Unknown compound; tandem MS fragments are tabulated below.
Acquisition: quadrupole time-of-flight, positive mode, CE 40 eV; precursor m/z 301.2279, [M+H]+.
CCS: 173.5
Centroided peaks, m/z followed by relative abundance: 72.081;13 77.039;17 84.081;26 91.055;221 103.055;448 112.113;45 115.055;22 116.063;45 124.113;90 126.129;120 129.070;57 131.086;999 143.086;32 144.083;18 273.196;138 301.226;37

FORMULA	C19H28N2O
SMILES	CCCN1CCC(CNC(=O)C2(c3ccccc3)CCC2)C1
